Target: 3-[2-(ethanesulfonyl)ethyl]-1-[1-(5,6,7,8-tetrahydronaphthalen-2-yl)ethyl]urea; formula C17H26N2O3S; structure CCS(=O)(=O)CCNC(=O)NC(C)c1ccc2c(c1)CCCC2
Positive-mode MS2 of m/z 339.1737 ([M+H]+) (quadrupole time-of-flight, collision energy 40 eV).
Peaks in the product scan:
**strong (> 30 %)** 159.117 [C12H15+]
**medium (5–30 %)** 138.059 [C4H12NO2S+] 117.071 [C9H9+] 131.086 [C10H11+]
**weak (≤ 5 %)** 121.032 [C4H9O2S+]
